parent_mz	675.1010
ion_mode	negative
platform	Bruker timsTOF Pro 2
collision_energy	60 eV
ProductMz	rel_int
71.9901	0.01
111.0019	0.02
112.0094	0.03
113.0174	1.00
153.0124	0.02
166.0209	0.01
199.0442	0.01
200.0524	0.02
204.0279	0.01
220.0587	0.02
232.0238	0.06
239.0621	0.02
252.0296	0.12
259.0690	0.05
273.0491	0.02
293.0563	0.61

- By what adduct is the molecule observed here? [2M-H]-
- Give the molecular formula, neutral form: C15H12F2N2O3S
- Proposed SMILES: O=C(O)c1csc(CNC(=O)C2CC2c2ccc(F)cc2F)n1
